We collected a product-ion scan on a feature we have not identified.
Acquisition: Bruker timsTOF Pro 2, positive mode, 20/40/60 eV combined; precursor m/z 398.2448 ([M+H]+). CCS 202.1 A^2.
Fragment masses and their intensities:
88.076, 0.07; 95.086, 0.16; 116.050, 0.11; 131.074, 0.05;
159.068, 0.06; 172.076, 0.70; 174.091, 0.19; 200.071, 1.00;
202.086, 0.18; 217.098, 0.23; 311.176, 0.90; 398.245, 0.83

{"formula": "C23H31N3O3", "smiles": "COc1ccc2nc(C)c(C(=O)NCC3(N4CCOCC4)CCCCC3)cc2c1"}
